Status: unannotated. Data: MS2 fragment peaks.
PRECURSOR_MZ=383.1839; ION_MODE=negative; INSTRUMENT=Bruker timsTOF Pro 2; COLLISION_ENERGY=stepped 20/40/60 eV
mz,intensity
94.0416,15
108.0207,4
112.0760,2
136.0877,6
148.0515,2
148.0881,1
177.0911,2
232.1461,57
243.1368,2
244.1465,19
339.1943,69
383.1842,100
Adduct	[M-H]-
Fragments	339.1943 C18H23N6O-, 244.1465 C14H18N3O-, 232.1461 C13H18N3O-, 136.0877 C7H10N3-, 94.0416 C4H4N3-
Neutral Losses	CO2 (carbon dioxide) to 339.1943
Formula	C19H24N6O3
Groups	carboxylic acid, amide, piperidine, pyrazole
Smiles	n1[nH]cc(NC(=O)C2CCCC2)c1C1CCCN(c2cnc(C(=O)O)cn2)C1
Name	5-[3-(4-cyclopentaneamido-1H-pyrazol-3-yl)piperidin-1-yl]pyrazine-2-carboxylic acid
